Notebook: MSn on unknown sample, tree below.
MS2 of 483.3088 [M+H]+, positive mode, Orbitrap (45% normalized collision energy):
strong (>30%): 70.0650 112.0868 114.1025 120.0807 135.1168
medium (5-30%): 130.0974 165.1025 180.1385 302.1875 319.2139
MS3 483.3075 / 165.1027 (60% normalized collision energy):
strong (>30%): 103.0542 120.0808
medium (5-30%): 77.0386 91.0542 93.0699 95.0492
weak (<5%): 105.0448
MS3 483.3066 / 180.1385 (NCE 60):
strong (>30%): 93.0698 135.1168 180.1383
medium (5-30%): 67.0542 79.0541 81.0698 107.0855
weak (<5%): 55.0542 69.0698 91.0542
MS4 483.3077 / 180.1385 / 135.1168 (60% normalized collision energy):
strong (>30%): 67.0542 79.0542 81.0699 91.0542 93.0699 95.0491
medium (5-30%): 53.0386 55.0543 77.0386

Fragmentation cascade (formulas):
C26H39N6O3+, minus C17H26N4O2 gives C9H13N2O+
C26H39N6O3+, minus C15H21N5O2 gives C11H18NO+, minus CH3NO gives C10H15+
- Formula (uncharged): C26H38N6O3
- Chemical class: Organic acids and derivatives > Carboxylic acids and derivatives > Amino acids, peptides, and analogues
- Top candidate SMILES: NC(=O)C(Cc1ccccc1)NC(=O)C(CCCN=C(N)N)NC(=O)C12CC3CC(CC(C3)C1)C2
